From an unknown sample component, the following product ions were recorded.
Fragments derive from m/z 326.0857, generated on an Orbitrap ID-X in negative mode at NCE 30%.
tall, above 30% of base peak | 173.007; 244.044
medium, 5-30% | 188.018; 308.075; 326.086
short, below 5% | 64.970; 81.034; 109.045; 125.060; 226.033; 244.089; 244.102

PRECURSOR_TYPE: [M-H]-
What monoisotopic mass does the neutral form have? 327.0941
Give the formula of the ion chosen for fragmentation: C15H17FNO4S-
Peak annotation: 308.075 C15H15FNO3S-; 244.044 C13H10NO2S-; 188.018 C10H6NOS-
Formula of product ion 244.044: C13H10NO2S-
Neutral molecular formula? C15H18FNO4S
Which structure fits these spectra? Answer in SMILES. Cc1cc(F)ccc1S(=O)(=O)NCC(C)(O)Cc1ccco1
